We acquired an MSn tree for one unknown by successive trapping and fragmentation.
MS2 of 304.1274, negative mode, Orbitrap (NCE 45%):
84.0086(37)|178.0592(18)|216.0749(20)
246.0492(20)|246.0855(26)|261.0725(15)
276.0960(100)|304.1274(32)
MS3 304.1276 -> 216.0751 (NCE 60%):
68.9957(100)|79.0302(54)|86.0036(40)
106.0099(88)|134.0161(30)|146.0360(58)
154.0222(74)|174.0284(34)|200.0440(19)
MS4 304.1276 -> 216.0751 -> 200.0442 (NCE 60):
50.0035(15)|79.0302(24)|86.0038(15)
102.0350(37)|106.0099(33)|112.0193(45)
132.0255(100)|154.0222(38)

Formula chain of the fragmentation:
C13H17F3N3O2- -(C4H8O2)-> C9H9F3N3- -(CH4)-> C8H5F3N3-
ADDUCT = [M-H]-
FORMULA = C13H18F3N3O2
SMILES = COCC1(C(=O)Nc2c(C)c(C(F)(F)F)nn2C)CCC1
